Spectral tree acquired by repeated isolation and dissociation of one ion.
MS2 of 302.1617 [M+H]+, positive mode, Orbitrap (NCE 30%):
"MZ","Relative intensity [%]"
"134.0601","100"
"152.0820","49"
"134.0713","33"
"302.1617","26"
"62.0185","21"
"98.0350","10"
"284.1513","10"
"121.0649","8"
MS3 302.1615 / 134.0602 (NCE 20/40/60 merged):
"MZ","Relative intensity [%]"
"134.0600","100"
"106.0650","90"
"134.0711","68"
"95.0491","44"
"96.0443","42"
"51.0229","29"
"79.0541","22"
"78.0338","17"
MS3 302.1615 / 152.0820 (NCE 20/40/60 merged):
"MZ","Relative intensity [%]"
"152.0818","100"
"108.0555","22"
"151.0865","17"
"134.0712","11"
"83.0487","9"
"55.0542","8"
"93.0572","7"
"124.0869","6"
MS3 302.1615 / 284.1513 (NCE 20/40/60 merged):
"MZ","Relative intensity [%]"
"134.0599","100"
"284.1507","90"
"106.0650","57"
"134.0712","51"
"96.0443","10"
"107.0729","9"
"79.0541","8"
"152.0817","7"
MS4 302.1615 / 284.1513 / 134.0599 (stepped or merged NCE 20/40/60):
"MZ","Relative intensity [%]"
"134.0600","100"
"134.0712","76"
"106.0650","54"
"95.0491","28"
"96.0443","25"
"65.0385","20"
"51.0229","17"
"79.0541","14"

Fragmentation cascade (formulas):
C15H20N5O2+, minus C7H12N4O gives C8H8NO+
C15H20N5O2+, minus C8H10N2O gives C7H10N3O+
C15H20N5O2+, minus H2O gives C15H18N5O+, minus C7H10N4 gives C8H8NO+
What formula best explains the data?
C15H19N5O2
Resolved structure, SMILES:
CCc1cnccc1C(=O)NCC1CCC(c2ncn[nH]2)O1
